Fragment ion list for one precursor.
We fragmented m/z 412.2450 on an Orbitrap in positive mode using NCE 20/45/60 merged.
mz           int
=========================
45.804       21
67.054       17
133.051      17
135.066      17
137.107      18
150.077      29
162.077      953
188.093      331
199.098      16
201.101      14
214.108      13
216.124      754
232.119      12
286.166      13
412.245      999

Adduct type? [M+H]+. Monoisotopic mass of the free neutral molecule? 411.2383. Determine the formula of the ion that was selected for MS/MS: C21H30N7O2+. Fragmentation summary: 216.124 C11H14N5+, 188.093 C9H10N5+, 162.077 C7H8N5+. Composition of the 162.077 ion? C7H8N5+. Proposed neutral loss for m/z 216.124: C10H16N2O2. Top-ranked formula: C21H29N7O2. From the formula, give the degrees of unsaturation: 11. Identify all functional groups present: amide; tertiary amine; aniline nitrogen; piperidine; piperazine; imidazole; pyrimidine. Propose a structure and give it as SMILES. CC(=O)N1CCN(CC#CCOC2CCN(c3ncnc4c3ncn4C)CC2)CC1.
